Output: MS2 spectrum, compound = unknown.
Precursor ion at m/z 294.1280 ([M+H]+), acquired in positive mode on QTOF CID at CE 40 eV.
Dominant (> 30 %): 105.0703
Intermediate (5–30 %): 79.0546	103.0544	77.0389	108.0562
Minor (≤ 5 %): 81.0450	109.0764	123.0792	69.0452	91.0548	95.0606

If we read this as [M+H]+, the neutral should be 294.1280 - 1.0073 = 293.1207 Da.
Mass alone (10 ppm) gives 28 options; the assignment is C14H19N3O2S, error +3.2 ppm, RDBE 7.
Fragment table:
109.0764 C6H9N2+, loss of C8H11NO2S
108.0562 C5H6N3+, loss of C9H14O2S
105.0703 C8H9+, loss of C6H11N3O2S
103.0544 C8H7+, loss of C6H13N3O2S
81.0450 C4H5N2+, loss of C10H15NO2S
77.0389 C6H5+, loss of C8H15N3O2S; phenyl
Candidate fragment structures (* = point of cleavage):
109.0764 *C(C)Cn1cccn1
108.0562 *NC(*)Cn1cccn1
105.0703 *c1cc(C)ccc1C
103.0544 *c1cc(C)ccc1C
In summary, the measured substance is Cc1ccc(C)c(S(=O)(=O)NC(C)Cn2cccn2)c1, of composition C14H19N3O2S.
